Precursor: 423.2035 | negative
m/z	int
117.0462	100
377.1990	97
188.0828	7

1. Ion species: [M+HCOO]-
2. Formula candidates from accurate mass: C12H24F2N10O2 (+0.3 ppm), C22H26N4O2 (-0.7 ppm), C13H28FN8O2P (-1.0 ppm), C17H29F3N4S (-3.2 ppm), C17H32FN2O4P (-8.1 ppm); 52 CHNOPSFCl formulas within 10 ppm
3. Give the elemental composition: C22H26N4O2
4. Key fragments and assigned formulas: 377.1990 C22H25N4O2-, 188.0828 C10H10N3O-, 117.0462 C7H5N2-
5. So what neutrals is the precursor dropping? CH2O2 (formic acid from the adduct) to 377.1990
6. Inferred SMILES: C(CC(=O)NCc1ccccc1CN1CCOCC1)n1cnc2ccccc21
7. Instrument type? Bruker timsTOF Pro 2
8. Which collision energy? stepped 20/40/60 eV
9. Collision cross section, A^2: 207.2
